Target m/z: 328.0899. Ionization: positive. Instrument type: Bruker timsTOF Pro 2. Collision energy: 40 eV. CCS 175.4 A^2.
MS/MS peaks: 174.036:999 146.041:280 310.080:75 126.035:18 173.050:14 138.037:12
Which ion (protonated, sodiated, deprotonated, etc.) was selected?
[M+H]+
What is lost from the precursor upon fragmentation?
H2O (water) to 310.080
Q: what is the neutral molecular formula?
C17H11F2N3O2
Predicted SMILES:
NC(=O)c1cc(NC(=O)c2cc(F)cc3cccnc23)ccc1F
